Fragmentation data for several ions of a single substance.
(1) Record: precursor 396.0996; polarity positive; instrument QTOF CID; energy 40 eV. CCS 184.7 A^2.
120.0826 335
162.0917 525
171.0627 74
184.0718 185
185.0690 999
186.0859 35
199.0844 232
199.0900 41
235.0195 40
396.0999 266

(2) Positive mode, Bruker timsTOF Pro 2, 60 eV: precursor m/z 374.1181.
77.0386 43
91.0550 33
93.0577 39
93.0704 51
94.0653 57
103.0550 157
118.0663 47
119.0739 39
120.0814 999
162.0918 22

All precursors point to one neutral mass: 373.1104 from 396.0996 as [M+Na]+; 373.1108 from 374.1181 as [M+H]+.
{"formula": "C18H19N3O4S", "fragments": "from the [M+Na]+ precursor, 199.0900 C9H15N2OS+; 199.0844 C10H12N2NaO+; 185.0690 C9H10N2NaO+; 162.0917 C10H12NO+", "name": "N-(3-{1-[(1,2-benzoxazol-3-yl)methanesulfonamido]ethyl}phenyl)acetamide", "smiles": "CC(=O)Nc1cccc(C(C)NS(=O)(=O)Cc2noc3ccccc23)c1"}
